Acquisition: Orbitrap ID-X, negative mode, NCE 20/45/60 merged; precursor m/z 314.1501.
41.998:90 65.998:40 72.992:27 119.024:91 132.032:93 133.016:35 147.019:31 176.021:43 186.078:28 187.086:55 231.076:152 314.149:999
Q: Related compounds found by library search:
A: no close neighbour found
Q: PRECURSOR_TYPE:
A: [M-H]-
Q: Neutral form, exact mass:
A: 315.1583
Q: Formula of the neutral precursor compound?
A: C17H21N3O3
Q: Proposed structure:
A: CC(C)(C)c1cc(NC(=O)c2ccnc(OCC3CC3)c2)on1
